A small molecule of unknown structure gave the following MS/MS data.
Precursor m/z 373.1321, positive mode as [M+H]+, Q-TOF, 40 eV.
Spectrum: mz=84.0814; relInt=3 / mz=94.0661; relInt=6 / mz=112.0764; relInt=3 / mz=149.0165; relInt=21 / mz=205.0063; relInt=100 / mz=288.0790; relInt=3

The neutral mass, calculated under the [M+H]+ assumption, is 373.1321 - 1.0073 = 372.1248 Da.
Taking C20H21ClN2O3 from the 112 candidates at 10 ppm (+2.0 ppm error, RDBE 11).
With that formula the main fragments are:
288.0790 C16H15ClNO2+, loss of C4H7NO
205.0063 C11H6ClO2+, loss of C9H16N2O
149.0165 C9H6Cl+, loss of C11H16N2O3
112.0764 C6H10NO+, loss of C14H12ClNO2
94.0661 C6H8N+, loss of C14H14ClNO3
84.0814 C5H10N+, loss of C15H12ClNO3; tetrahydropyridinium (piperidine type)
Substructure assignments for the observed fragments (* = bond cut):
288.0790 *C1CCCN(C(=O)c2ccc(-c3ccccc3Cl)o2)C1
205.0063 *C(=O)c1ccc(-c2ccccc2Cl)o1
84.0814 *C1CCCN(*)C1
Candidate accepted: O=C(NC1CC1)C1CCCN(C(=O)c2ccc(-c3ccccc3Cl)o2)C1, C20H21ClN2O3.
